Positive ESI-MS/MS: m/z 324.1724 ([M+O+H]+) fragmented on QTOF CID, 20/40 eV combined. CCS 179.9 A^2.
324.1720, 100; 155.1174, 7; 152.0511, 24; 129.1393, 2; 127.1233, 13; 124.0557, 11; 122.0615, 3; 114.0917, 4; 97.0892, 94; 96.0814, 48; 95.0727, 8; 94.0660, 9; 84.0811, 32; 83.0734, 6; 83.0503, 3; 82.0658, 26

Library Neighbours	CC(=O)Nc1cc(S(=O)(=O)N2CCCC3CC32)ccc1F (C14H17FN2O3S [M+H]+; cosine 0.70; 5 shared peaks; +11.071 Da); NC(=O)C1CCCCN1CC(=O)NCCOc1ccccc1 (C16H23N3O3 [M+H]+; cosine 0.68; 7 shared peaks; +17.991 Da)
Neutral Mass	307.1696
Formula	C16H22FN3O2
Fragments	97.0892 C6H11N+; 96.0814 C6H10N+; 84.0811 C5H10N+
Groups	amide, tertiary amine, benzene ring, pyrrolidine, aryl fluoride
Smiles	C(=O)(C(=O)Nc1cccc(C)c1F)N(C)CC1CCN(C)C1
